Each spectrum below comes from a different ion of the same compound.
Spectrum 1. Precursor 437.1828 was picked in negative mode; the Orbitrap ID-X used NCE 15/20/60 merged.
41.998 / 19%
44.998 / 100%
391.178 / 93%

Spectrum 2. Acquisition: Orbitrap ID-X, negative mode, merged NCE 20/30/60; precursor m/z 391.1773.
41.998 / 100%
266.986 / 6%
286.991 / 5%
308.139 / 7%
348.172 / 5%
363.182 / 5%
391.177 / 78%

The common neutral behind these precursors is 392.1846 from 437.1828 as [M+HCOO]-; 392.1846 from 391.1773 as [M-H]-.
Q: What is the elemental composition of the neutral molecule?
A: C22H24N4O3
Q: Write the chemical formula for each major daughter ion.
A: from the [M+HCOO]- precursor, 391.178 C22H23N4O3-, 41.998 CNO-
Q: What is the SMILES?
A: CN(Cc1ccc(C(=O)NC2CC2)cc1)C(=O)c1cccc(N2CCNC2=O)c1
